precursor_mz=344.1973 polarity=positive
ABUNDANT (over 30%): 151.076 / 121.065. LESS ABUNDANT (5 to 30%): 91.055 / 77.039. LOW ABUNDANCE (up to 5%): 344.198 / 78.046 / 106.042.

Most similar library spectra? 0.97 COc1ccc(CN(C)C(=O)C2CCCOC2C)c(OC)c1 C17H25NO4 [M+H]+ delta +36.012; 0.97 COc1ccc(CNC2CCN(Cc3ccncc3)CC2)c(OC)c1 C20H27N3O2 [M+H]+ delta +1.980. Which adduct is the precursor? [M+H]+. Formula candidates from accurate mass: C19H25N3O3 (+1.3 ppm), C14H28F3N3OS (-1.4 ppm), C17H22FN7 (-6.0 ppm), C12H30FN5OS2 (+7.1 ppm), C15H31ClFNO4 (-7.4 ppm); 38 CHNOPSFCl formulas within 10 ppm. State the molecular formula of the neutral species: C19H25N3O3. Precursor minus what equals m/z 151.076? C10H15N3O. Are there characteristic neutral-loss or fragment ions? 121.065 = methoxybenzyl; 91.055 = benzyl/tropylium; 77.039 = phenyl. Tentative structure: COc1ccc(CNc2cccnc2N2CCC(O)CC2)c(OC)c1. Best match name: 1-(3-{[(2,4-dimethoxyphenyl)methyl]amino}pyridin-2-yl)piperidin-4-ol. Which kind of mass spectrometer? Bruker timsTOF Pro 2. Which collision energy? stepped 20/40/60 eV. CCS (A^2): 185.0.
